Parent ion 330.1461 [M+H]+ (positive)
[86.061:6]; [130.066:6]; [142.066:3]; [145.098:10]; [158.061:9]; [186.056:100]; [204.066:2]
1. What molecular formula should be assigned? C17H19N3O4
2. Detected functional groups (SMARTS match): amide, benzene ring, pyridine, morpholine
3. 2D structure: N1(C(=O)c2cnc3c(C)cccc3c2O)CCOC(C(=O)NC)C1
4. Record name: 4-(4-hydroxy-8-methylquinoline-3-carbonyl)-N-methylmorpholine-2-carboxamide
5. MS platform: Bruker timsTOF Pro 2
6. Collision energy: 40 eV
7. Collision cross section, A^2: 175.8
